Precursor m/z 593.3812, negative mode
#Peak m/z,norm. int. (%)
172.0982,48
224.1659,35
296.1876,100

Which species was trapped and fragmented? [2M-H]-
Empirical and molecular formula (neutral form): C16H27NO4
Interpreted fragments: 296.1876 C16H26NO4-, 224.1659 C13H22NO2-, 172.0982 C8H14NO3-
Which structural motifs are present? carboxylic acid, amide
Structure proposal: O=C(O)CCN(C(=O)CC1CCCCC1)C1CCOCC1
Which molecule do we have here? 3-[2-cyclohexyl-N-(oxan-4-yl)acetamido]propanoic acid
Instrument: Bruker timsTOF Pro 2
Energy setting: stepped 20/40/60 eV
CCS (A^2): 255.1
